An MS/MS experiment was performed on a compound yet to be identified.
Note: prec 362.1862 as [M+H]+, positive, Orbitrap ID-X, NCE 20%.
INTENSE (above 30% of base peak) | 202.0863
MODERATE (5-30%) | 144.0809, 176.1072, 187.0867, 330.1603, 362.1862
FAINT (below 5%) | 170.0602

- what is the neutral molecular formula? C22H23N3O2
- Count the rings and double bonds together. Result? 13
- Classification: Indoles and derivatives / Indolecarboxylic acids and derivatives
- Structural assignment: COCCn1c(C(=O)NCCc2c[nH]c3ccccc23)cc2ccccc21
